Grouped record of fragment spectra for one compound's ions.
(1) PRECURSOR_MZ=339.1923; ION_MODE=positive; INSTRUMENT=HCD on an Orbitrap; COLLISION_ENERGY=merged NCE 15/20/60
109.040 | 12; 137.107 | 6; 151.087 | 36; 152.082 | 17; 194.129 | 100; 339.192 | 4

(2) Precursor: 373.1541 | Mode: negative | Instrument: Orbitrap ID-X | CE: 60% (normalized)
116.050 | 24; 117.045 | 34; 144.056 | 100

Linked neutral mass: 338.1850 from 339.1923 as [M+H]+; 338.1847 from 373.1541 as [M+Cl]-
{"formula": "C18H22N6O", "fragments": "from the [M+H]+ precursor, 194.129 C10H16N3O+; 152.082 C7H10N3O+; 151.087 C8H11N2O+; 109.040 C5H5N2O+", "smiles": "CC(C)c1cc(C(=O)NCCn2cc(-c3ccccc3)nn2)n(C)n1"}
